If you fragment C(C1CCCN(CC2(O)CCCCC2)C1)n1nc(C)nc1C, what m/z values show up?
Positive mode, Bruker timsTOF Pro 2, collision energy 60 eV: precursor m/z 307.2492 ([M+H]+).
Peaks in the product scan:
67.0543(0.50)
77.0387(0.33)
79.0543(0.40)
81.0698(0.28)
82.0650(0.19)
91.0542(0.27)
93.0703(0.37)
94.0654(0.22)
95.0856(1.00)
96.0828(0.55)
98.0715(0.34)
98.0965(0.27)
108.0813(0.31)
110.0966(0.75)
122.0965(0.19)
136.0871(0.67)
136.1128(0.42)
138.1279(0.16)
150.1037(0.19)
192.1756(0.22)
